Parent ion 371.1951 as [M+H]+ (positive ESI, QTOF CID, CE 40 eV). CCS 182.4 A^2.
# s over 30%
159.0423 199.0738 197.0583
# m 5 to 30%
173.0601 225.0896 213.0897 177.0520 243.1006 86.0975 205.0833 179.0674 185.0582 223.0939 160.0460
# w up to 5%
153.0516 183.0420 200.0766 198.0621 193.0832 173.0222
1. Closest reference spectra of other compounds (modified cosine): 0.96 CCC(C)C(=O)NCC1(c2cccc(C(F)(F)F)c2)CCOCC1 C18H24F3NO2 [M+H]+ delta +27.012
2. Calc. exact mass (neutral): 370.1868
3. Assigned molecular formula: C19H25F3N2O2
4. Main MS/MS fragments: 225.0896 C13H12F3+, 213.0897 C12H12F3+, 199.0738 C11H10F3+, 197.0583 C11H8F3+, 159.0423 C8H6F3+
5. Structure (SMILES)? C(=O)(NCC1(c2cccc(C(F)(F)F)c2)CCOCC1)NC(C)C1CC1
